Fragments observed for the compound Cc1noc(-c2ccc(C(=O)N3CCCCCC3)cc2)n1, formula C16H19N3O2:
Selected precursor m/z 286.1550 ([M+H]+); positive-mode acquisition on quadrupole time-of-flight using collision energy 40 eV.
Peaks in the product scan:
77.0393	4
83.0242	5
90.0341	4
103.0181	30
104.0255	11
105.0337	21
118.0290	4
130.0292	4
132.0210	7
146.0244	8
159.0557	50
174.1280	8
187.0508	100
202.1228	3
230.1184	18
286.1561	4
